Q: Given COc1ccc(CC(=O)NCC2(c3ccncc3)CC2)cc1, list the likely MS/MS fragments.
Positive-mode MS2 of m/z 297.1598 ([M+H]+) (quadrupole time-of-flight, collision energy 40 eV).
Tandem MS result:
- 104.050 = 13
- 115.055 = 3
- 117.058 = 15
- 119.073 = 4
- 120.082 = 9
- 121.066 = 32
- 130.066 = 9
- 132.082 = 100
- 149.108 = 3
